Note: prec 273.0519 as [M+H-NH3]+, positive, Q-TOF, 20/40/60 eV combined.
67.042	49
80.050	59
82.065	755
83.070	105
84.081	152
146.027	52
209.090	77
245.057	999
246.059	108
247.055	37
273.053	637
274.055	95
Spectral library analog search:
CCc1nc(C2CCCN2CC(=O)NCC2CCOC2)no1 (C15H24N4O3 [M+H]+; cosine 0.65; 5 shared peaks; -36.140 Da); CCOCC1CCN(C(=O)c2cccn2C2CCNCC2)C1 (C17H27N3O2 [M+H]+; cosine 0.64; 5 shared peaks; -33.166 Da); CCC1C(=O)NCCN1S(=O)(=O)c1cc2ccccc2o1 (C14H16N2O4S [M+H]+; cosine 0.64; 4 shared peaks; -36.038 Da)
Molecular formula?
C8H14F3N3O3S
Which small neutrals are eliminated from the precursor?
CO (carbon monoxide) to 245.057
Candidate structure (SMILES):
C1CN(S(N)(=O)=O)CCC1C(=O)NCC(F)(F)F
Exam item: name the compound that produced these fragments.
1-sulfamoyl-N-(2,2,2-trifluoroethyl)piperidine-4-carboxamide
